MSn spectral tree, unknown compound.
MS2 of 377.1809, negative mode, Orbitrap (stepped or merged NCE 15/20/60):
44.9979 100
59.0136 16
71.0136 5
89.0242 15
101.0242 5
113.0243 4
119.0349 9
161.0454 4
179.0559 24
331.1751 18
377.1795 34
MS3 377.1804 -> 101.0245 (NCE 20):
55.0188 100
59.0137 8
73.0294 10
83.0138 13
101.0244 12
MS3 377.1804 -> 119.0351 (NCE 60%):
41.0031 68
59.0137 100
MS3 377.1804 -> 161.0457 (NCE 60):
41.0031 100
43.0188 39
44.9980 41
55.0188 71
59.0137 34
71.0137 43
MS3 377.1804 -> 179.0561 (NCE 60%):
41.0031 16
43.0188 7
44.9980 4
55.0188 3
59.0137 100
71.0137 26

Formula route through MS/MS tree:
C17H29O9- -(C13H24O6)-> C4H5O3-
C17H29O9- -(C13H22O5)-> C4H7O4-
C17H29O9- -(C11H20O4)-> C6H9O5-
C17H29O9- -(C11H18O3)-> C6H11O6-
ADDUCT: [M+HCOO]-
FORMULA: C16H28O7
CLASS: Prenol lipids / Terpene glycosides
SMILES: CC(C)C1=CCC(C)(O)C(OC2OC(CO)C(O)C(O)C2O)C1
